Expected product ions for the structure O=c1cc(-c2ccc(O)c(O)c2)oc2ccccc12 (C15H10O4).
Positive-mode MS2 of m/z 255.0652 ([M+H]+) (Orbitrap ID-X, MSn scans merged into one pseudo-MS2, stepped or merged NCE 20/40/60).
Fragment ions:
strong (>30%): 255.0651
medium (5-30%): 65.0385 89.0384 95.0491 121.0283 152.0619 161.0232 181.0647
